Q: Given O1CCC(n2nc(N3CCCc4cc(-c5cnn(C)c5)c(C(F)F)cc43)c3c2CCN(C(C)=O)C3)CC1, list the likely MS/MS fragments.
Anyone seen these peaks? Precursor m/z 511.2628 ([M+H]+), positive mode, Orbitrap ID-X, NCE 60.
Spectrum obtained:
m 5-30%: [55.0540 67.0539 387.1959]
s above 30% of base peak: [222.1031 302.1410 314.1412 328.1563 345.1831]
